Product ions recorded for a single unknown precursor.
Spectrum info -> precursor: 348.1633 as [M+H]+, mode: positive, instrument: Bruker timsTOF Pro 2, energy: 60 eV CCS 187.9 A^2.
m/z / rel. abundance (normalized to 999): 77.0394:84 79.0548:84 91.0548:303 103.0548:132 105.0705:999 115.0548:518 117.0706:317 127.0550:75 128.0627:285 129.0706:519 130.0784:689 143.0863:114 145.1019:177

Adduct [M+H]+ -> M = 348.1633 - 1.0073 = 347.1560 Da
52 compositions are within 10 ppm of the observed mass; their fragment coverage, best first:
C17H19F2N5O +0.7 ppm, 100%
C19H25NO3S +1.5 ppm, 100%
C20H18FN5 +4.0 ppm, 100%
C19H25NO3S and C20H18FN5 tie on the fragments. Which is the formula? C19H25NO3S (+1.5 ppm, RDBE 8).
Fragment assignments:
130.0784 C10H10+, loss of C9H16NO3S
129.0706 C10H9+, loss of C9H17NO3S
117.0706 C9H9+, loss of C10H17NO3S
115.0548 C9H7+, loss of C10H19NO3S
105.0705 C8H9+, loss of C11H17NO3S
Pieces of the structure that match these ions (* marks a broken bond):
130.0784 *c1ccccc1C1CC(*)C1
129.0706 *c1ccccc1C1CC(*)C1
105.0705 *C(*)c1ccccc1C
Match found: C19H25NO3S / Cc1ccccc1C1CC(N(C(=O)C2CCS(=O)(=O)C2)C2CC2)C1
